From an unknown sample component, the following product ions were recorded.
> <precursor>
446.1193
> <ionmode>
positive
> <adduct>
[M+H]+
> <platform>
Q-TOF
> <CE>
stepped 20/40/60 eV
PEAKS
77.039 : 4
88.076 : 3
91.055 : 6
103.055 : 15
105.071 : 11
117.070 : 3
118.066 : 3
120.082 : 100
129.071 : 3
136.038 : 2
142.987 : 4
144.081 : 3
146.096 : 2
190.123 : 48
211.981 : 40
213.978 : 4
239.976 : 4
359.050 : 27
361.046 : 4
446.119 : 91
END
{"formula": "C19H22F3N3O2S2", "smiles": "Cc1nc(SC(F)(F)F)sc1CC(=O)NC(CN1CCOCC1)c1ccccc1"}
